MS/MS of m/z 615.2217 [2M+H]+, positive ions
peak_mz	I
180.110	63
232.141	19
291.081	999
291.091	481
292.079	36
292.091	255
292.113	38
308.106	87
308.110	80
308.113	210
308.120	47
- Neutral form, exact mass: 307.1069
- Chemical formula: C16H13N5O2
- Report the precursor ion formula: C32H27N10O4+
- Instrument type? Bruker timsTOF Pro 2
- Collision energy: 40 eV
